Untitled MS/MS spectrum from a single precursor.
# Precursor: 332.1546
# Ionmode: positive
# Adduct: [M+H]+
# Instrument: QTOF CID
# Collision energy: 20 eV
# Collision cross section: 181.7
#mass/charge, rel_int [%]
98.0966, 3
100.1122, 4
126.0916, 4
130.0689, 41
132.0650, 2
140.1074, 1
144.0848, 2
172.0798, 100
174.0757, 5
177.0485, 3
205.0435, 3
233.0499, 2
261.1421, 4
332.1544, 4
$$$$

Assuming [M+H]+, subtracting the adduct gives 332.1546 - 1.0073 = 331.1473 Da for the neutral.
Even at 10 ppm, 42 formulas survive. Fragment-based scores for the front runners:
C13H22FN5O2S -1.5 ppm, 92%
C16H21N5OS +1.9 ppm, 95%
C14H26N3O2PS -3.1 ppm, 92%
C10H23F2N5O3S -5.0 ppm, 91%
C9H26N5O4PS +9.1 ppm, 93%
Fragment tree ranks C16H21N5OS first (+1.9 ppm, RDBE 9).
Consistent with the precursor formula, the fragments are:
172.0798 C8H14NOS+, loss of C8H8N4
130.0689 C6H12NS+, loss of C10H10N4O
126.0916 C7H12NO+, loss of C9H10N4S
100.1122 C6H14N+, loss of C10H8N4OS
Assigned: 2-{[1-(3-methylphenyl)-1H-1,2,3,4-tetrazol-5-yl]sulfanyl}-1-(4-methylpiperidin-1-yl)ethan-1-one / C16H21N5OS / Cc1cccc(-n2nnnc2SCC(=O)N2CCC(C)CC2)c1
